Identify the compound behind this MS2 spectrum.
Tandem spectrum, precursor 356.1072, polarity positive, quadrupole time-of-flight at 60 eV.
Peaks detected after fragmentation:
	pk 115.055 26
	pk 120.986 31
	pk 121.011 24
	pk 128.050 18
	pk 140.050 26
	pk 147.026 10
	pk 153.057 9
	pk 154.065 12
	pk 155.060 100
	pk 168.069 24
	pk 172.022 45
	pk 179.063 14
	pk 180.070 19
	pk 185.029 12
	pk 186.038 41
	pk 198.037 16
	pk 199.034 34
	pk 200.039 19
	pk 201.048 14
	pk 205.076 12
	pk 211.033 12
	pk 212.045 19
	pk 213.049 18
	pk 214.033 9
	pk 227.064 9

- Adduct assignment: [M+H]+
- Proposed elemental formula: C18H17N3O3S
- What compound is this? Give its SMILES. CC(=O)N1CC(OCC(=O)Nc2sc(-c3ccccc3)cc2C#N)C1
- What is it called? 2-[(1-acetylazetidin-3-yl)oxy]-N-(3-cyano-5-phenylthiophen-2-yl)acetamide
